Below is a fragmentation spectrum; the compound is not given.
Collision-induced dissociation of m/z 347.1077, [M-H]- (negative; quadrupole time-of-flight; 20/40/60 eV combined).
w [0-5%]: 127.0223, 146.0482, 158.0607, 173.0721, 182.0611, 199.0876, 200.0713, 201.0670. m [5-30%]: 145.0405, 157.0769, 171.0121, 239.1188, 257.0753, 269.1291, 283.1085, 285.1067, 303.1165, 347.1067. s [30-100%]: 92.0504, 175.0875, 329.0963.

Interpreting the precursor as [M-H]- gives M = 347.1077 + 1.0073, i.e. 348.1150 Da.
Elemental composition C17H20N2O4S (+1.7 ppm, RDBE 9), picked from 92 formulas within 10 ppm.
Major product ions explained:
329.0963 C17H17N2O3S-, loss of water (H2O)
283.1085 C16H15N2O3-, loss of CH4OS
269.1291 C16H17N2O2-, loss of CH2O2S
257.0753 C14H13N2OS-, loss of C3H6O3
239.1188 C15H15N2O-, loss of C2H4O3S
175.0875 C10H11N2O-, loss of C7H8O3S
171.0121 C7H7O3S-, loss of C10H12N2O
157.0769 C10H9N2-, loss of C7H10O4S
92.0504 C6H6N-, loss of C11H13NO4S
Candidate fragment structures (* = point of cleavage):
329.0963 *C(=O)C1(CC(=O)Nc2ccccc2C(=O)NC2CC2)CCSC1
175.0875 *Nc1ccccc1C(=O)NC1CC1
171.0121 *C(=O)CC1(C(=O)O)CCSC1
92.0504 *Nc1ccccc1*
The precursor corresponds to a C17H20N2O4S species with structure O=C(CC1(C(=O)O)CCSC1)Nc1ccccc1C(=O)NC1CC1.
